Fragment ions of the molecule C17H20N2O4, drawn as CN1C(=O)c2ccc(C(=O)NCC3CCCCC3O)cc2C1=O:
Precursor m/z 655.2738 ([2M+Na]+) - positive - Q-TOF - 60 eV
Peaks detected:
strong (>30%): 339.132
medium (5-30%): 69.034 113.073
CCS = 241.0
